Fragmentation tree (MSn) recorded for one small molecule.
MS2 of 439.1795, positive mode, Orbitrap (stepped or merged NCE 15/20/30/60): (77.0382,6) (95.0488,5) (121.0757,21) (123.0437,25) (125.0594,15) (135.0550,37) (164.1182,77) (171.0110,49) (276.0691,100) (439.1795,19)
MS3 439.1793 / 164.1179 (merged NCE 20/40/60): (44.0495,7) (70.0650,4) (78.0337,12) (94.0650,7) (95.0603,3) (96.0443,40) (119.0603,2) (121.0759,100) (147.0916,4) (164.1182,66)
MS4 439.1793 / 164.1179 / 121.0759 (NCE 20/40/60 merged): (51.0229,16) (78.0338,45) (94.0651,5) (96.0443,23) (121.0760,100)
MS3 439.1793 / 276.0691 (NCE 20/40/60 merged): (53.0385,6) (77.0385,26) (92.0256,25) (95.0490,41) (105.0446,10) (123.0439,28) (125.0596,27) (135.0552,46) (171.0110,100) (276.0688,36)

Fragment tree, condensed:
C23H27N4O3S+, minus C14H13NO3S gives C9H14N3+, minus C2H5N gives C7H9N2+
C23H27N4O3S+, minus C9H13N3 gives C14H14NO3S+
1. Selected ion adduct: [M+H]+
2. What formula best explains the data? C23H26N4O3S
3. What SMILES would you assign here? COc1ccc(S(=O)(=O)Nc2ccc(CN3CCN(c4ccccn4)CC3)cc2)cc1
